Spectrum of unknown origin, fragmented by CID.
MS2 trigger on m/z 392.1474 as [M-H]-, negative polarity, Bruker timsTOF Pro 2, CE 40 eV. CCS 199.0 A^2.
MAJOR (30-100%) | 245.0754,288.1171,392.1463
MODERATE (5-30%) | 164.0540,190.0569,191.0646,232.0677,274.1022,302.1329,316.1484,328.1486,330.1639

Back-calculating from [M-H]-, 392.1474 + 1.0073 yields a neutral mass of 393.1547 Da.
There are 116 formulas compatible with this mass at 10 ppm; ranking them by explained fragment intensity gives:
C19H27N3O2S2 +0.5 ppm, 100%
C11H23N9O5S +1.0 ppm, 100%
C18H29ClFNO3S +1.5 ppm, 100%
C14H28ClN7S2 +2.7 ppm, 100%
C14H22F3N7OS -3.0 ppm, 100%
The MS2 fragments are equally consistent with C19H27N3O2S2 and with C11H23N9O5S; C19H27N3O2S2 is the formula (+0.5 ppm, RDBE 8).
Interpreting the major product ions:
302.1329 C16H20N3OS-, loss of C3H6OS
288.1171 C15H18N3OS-, loss of C4H8OS
245.0754 C13H13N2OS-, loss of C6H13NOS
190.0569 C10H10N2S-, loss of C9H16NO2S
164.0540 C9H10NS-, loss of C10H16N2O2S
Solution: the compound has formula C19H27N3O2S2 and SMILES CC1(C)CS(=O)CCN1CCC(=O)Nc1sc2c(c1C#N)CCCCC2.
